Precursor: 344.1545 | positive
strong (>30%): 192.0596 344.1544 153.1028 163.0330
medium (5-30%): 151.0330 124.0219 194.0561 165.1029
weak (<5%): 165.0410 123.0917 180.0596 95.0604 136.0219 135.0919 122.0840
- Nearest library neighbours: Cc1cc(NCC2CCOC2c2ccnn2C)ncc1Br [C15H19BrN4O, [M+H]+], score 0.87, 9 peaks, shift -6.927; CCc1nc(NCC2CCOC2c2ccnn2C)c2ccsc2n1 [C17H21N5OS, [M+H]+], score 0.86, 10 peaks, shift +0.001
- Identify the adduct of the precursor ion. [M+H]+
- Computed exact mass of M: 343.1467
- Which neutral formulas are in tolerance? C17H21N5OS (+1.6 ppm), C13H29NO5S2 (-4.3 ppm), C14H19F2N5O3 (+4.7 ppm), C16H25NO5S (+5.5 ppm); 50 CHNOPSFCl formulas within 10 ppm
- Neutral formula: C17H21N5OS
- What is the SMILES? Cc1nc(NCC2CCOC2c2ccnn2C)c2c(C)csc2n1
- Which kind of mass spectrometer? Bruker timsTOF Pro 2
- Which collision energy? stepped 20/40/60 eV
- Collision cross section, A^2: 177.8
